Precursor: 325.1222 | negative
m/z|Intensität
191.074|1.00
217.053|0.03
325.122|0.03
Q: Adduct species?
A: [M-H]-
Q: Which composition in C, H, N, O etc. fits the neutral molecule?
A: C16H15FN6O
Q: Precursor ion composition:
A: C16H14FN6O-
Q: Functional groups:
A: urea; benzene ring; pyridine; aryl fluoride
Q: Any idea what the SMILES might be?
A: O=C(NCc1ccncc1)NCc1nc(-c2ccc(F)cc2)n[nH]1
Q: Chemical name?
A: 3-{[3-(4-fluorophenyl)-1H-1,2,4-triazol-5-yl]methyl}-1-[(pyridin-4-yl)methyl]urea
Q: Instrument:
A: Bruker timsTOF Pro 2
Q: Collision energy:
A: 20 eV
Q: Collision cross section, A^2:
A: 178.0
